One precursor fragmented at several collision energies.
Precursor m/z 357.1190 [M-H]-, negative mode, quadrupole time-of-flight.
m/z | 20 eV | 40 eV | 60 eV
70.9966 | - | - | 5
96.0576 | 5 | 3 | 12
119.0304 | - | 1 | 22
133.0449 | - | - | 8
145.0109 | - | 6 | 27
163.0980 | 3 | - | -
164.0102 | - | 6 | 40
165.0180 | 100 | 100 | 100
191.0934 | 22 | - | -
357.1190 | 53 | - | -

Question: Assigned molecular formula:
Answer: C18H19FN4OS
Question: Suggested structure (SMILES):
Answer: c12cccc(F)c1c(C)c(C(=O)NC1CCCn3nc(CC)nc31)s2
